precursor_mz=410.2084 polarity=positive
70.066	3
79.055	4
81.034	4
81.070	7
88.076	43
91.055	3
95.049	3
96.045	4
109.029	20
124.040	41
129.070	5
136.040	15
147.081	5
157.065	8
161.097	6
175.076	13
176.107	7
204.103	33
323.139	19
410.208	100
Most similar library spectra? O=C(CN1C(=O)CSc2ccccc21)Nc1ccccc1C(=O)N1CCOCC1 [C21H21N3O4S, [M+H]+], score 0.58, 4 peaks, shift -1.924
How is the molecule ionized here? [M+H]+
Exact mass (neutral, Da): 409.2002
Possible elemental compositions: C23H27N3O4 (+2.4 ppm), C13H25F6N7O (-3.3 ppm), C15H32ClN7O2S (-3.8 ppm); 91 CHNOPSFCl formulas within 10 ppm
Identify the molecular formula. C23H27N3O4
Enter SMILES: N#Cc1cccc(OCc2ccoc2C(=O)NCC2(N3CCOCC3)CCCC2)c1
Instrument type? Bruker timsTOF Pro 2
Which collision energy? stepped 20/40/60 eV
Collision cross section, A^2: 192.5
